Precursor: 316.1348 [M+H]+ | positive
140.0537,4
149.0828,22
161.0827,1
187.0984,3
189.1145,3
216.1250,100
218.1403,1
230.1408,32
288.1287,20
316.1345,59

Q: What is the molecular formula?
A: C14H17N7S
Q: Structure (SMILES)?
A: c1cc(NC2CCN(Cc3csnn3)C2)nn2cc(C)nc12
Q: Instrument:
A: Bruker timsTOF Pro 2
Q: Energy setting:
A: 20 eV
